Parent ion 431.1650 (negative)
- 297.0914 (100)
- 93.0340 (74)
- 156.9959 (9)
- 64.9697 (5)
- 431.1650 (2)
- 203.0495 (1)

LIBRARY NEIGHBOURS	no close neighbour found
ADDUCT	[M-H]-
NEUTRAL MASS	432.1719
FORMULA	C22H28N2O5S
PRECURSOR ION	C22H27N2O5S-
FRAGMENTS	297.0914 C13H17N2O4S-, 93.0340 C6H5O-, 64.9697 HO2S-
SMILES	C(=O)(Oc1ccccc1)N1CCC(CNS(=O)(=O)CCc2ccc(OC)cc2)CC1
INSTRUMENT	Orbitrap ID-X
COLLISION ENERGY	NCE 20
